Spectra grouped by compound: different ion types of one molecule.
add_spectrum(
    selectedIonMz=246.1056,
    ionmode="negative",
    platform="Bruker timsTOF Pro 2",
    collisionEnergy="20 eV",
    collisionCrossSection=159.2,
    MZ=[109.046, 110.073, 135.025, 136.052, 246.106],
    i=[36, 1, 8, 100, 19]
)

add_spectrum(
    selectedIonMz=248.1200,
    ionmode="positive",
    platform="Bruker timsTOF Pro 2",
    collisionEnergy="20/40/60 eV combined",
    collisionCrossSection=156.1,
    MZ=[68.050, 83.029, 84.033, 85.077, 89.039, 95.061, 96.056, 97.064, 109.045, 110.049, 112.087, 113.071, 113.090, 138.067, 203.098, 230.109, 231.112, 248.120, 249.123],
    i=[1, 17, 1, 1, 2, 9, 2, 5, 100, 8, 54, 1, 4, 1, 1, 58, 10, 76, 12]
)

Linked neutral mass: 247.1129 from 246.1056 as [M-H]-; 247.1127 from 248.1200 as [M+H]+
Chemical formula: C13H14FN3O. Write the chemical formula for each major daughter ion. from the [M-H]- precursor, 136.052 C6H6N3O-; 135.025 C8H4FO-; 109.046 C7H6F-. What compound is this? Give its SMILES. Cc1n[nH]c(NC(=O)Cc2cccc(F)c2)c1C.
